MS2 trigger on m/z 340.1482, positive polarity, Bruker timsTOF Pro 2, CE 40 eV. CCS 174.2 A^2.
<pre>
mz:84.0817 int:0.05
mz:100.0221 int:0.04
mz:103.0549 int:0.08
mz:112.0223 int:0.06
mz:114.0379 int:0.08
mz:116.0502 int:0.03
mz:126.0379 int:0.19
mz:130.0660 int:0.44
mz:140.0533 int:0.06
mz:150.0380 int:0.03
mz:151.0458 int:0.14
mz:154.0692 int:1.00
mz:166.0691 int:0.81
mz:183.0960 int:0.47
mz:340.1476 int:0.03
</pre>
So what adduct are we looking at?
[M+H]+
Which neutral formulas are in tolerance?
C19H21N3OS (+1.2 ppm), C18H23ClFNO2 (+2.3 ppm), C12H23F5NO2P (+6.7 ppm); 49 CHNOPSFCl formulas within 10 ppm
Identify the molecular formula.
C19H21N3OS
Q: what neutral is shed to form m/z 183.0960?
C10H7NO
Any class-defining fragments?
84.0817 = tetrahydropyridinium (piperidine type)
Enter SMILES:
Cc1csc(C2CCCN(C(=O)CCc3ccc(C#N)cc3)C2)n1
